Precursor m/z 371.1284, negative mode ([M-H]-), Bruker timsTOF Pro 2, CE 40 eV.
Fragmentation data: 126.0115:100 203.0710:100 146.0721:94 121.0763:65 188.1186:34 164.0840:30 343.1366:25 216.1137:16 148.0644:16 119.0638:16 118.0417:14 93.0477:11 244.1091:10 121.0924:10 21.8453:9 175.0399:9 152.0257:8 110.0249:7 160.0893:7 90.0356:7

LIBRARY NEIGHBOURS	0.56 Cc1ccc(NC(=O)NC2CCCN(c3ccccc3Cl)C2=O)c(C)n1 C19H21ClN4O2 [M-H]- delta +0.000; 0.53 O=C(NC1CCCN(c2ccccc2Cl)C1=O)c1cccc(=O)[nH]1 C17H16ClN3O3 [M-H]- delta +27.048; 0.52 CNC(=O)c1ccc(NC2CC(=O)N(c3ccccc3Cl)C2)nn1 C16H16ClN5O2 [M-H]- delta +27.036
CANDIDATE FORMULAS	C19H21ClN4O2 (+1.0 ppm), C16H25Cl2F3N2 (+2.7 ppm), C11H26Cl2N8S (-5.8 ppm), C16H21FN2O7 (+6.4 ppm), C13H26Cl2N4O4 (+6.9 ppm); 106 CHNOPSFCl formulas within 10 ppm
FORMULA	C19H21ClN4O2
FRAGMENTS	343.1366 C18H20ClN4O-; 146.0721 C8H8N3-; 126.0115 C6H5ClN-
NEUTRAL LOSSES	CO (carbon monoxide) to 343.1366
RDBE	11
GROUPS	amide, lactam, benzene ring, pyrazole, aryl chloride
SMILES	C(=O)(NC1CCCN(c2ccccc2Cl)C1=O)c1[nH]nc2c1CCCC2
